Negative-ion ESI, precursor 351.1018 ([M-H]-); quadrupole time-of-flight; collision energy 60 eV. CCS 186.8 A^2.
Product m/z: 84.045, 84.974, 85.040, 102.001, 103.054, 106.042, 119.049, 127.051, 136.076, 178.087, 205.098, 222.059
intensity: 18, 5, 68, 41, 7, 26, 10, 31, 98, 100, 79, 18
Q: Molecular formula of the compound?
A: C16H20N2O5S
Q: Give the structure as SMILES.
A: N(CCc1ccc(OCC(=O)O)cc1)C(=O)C1CSCN1C(C)=O
